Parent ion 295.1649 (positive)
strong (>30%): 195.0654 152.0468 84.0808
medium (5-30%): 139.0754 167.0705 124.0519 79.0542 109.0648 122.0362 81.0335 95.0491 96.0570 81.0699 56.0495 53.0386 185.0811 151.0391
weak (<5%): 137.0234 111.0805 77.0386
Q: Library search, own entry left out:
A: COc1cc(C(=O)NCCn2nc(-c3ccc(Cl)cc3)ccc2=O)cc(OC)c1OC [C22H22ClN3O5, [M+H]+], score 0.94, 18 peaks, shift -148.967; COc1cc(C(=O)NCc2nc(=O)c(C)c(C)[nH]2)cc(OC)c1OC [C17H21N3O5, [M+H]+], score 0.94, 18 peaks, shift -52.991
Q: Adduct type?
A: [M+H]+
Q: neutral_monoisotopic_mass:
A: 294.1580
Q: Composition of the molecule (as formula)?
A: C15H22N2O4
Q: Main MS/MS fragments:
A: 195.0654 C10H11O4+; 167.0705 C9H11O3+; 152.0468 C8H8O3+; 139.0754 C8H11O2+; 124.0519 C7H8O2+; 122.0362 C7H6O2+; 109.0648 C7H9O+; 84.0808 C5H10N+
Q: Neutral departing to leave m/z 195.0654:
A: C5H12N2
Q: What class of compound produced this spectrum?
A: Phenol ethers / Anisoles
Q: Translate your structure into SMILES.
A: COc1cc(C(=O)NC2CCCNC2)cc(OC)c1OC
Q: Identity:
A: troxipide
Q: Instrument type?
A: Orbitrap ID-X
Q: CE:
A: NCE 60
